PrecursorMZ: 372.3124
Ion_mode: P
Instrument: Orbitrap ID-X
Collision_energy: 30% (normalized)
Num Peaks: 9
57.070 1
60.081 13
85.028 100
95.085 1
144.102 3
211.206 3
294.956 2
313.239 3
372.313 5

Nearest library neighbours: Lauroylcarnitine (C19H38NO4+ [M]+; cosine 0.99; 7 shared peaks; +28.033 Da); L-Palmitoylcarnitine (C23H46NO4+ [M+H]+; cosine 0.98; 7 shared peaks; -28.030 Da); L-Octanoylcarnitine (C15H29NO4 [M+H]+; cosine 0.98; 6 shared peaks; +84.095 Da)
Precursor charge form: [M]+
Suggest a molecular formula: C21H42NO4+
State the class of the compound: Organic nitrogen compounds > Organonitrogen compounds > Quaternary ammonium salts
Classify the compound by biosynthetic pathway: Fatty acids / Fatty esters / Fatty acyl carnitines
Molecular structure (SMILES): C[N+](C)(C)CC(CC(=O)O)OC(=O)CCCCCCCCCCCCC
Compound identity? Tetradecanoylcarnitine
